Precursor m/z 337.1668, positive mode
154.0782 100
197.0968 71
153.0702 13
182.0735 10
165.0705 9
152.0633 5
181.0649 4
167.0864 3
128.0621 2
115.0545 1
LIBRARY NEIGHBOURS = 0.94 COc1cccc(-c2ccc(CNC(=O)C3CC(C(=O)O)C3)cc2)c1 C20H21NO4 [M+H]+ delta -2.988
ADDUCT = [M+H]+
CANDIDATE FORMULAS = C19H20N4O2 (+2.7 ppm), C15H28O6S (-3.4 ppm), C17H30Cl2O2 (-8.2 ppm); 43 CHNOPSFCl formulas within 10 ppm
FORMULA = C19H20N4O2
FRAGMENTS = 197.0968 C14H13O+, 181.0649 C13H9O+, 167.0864 C13H11+, 165.0705 C13H9+, 154.0782 C12H10+, 153.0702 C12H9+, 152.0633 C12H8+
SMILES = COc1cccc(-c2ccc(CNC(=O)CCn3cncn3)cc2)c1
INSTRUMENT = Bruker timsTOF Pro 2
COLLISION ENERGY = 60 eV
CCS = 175.5
